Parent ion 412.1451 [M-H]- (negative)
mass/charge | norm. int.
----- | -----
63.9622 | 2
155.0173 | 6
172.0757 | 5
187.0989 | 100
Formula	C20H23N5O3S
Groups	sulfone, urea, benzene ring, pyridine, pyrazole
Name	3-[6-(3,5-dimethyl-1H-pyrazol-1-yl)pyridin-3-yl]-1-(2-phenylmethanesulfonylethyl)urea
Smiles	Cc1cc(C)n(-c2ccc(NC(=O)NCCS(=O)(=O)Cc3ccccc3)cn2)n1
Instrument	Bruker timsTOF Pro 2
Collision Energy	40 eV
Ccs	202.5
